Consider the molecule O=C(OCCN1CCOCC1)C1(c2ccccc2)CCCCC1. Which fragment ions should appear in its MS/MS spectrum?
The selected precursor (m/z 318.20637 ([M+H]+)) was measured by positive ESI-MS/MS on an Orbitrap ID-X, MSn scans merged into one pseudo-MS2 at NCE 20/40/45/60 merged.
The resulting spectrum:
Faint, ≤ 5 % at m/z 105.03345	117.06987.
Moderate, 5–30 % at m/z 65.03853	70.06500	73.02827	81.06975	149.05982	231.13859.
Intense, > 30 % at m/z 91.05407	114.09135	159.11695	318.20685.
